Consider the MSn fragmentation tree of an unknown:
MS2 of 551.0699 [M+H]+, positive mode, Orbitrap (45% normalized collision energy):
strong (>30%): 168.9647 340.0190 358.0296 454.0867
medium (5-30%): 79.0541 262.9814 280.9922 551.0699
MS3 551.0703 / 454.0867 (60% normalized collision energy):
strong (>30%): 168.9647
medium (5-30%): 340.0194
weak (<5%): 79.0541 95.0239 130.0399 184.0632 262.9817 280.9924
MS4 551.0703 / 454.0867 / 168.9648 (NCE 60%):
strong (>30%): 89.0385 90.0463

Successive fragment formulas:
C21H24BrN6O5S+, minus H3NO3S gives C21H21BrN5O2+, minus C14H15N5O2 gives C7H6Br+
Q: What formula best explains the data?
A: C21H23BrN6O5S
Q: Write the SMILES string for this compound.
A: NS(=O)(=O)OCC1CC(Nc2ncncc2C(=O)c2ccn(Cc3cccc(Br)c3)n2)CC1O
